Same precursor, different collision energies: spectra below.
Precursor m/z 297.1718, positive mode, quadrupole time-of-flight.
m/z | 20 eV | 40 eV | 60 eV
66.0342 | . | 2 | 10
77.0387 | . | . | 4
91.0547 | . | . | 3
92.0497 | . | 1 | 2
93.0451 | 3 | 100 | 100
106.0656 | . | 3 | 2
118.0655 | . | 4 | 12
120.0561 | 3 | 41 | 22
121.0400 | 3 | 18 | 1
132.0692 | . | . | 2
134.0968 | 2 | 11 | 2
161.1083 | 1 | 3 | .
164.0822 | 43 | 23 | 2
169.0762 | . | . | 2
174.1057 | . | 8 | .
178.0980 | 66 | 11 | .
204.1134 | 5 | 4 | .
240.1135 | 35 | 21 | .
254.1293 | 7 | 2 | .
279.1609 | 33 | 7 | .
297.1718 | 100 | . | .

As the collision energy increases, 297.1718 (C17H21N4O+) gives way to 93.0451 (C5H5N2+) as the dominant ion.
adduct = [M+H]+
fragments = 279.1609 C17H19N4+, 240.1135 C14H14N3O+, 178.0980 C9H12N3O+, 164.0822 C8H10N3O+, 134.0968 C9H12N+, 121.0400 C6H5N2O+, 120.0561 C6H6N3+, 118.0655 C8H8N+
formula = C17H20N4O
smiles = CC1CN(c2ccccc2)CCN1C(=O)c1cc(N)ccn1
